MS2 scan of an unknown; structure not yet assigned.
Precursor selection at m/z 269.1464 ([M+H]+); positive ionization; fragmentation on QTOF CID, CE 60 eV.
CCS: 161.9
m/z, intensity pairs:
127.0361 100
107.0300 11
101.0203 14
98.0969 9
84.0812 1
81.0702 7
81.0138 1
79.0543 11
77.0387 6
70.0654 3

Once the [M+H]+ adduct is accounted for, M = 269.1464 - 1.0073 = 268.1391 Da.
Formula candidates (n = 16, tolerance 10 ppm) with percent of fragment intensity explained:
C14H18F2N2O +1.5 ppm, 100%
C9H16N8O2 -1.9 ppm, 93%
C11H19F3N2O2 -2.8 ppm, 89%
C10H25N2O2PS +6.3 ppm, 74%
Fragment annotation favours C14H18F2N2O, with a +1.5 ppm error and RDBE of 6.
Subformula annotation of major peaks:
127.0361 C7H5F2+, loss of C7H14N2O
98.0969 C6H12N+, loss of C8H7F2NO
81.0702 C6H9+, loss of C8H10F2N2O
79.0543 C6H7+, loss of C8H12F2N2O
77.0387 C6H5+, loss of C8H14F2N2O; phenyl
All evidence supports C14H18F2N2O with the connectivity O=C(Cc1cc(F)ccc1F)NCC1CCCCN1.
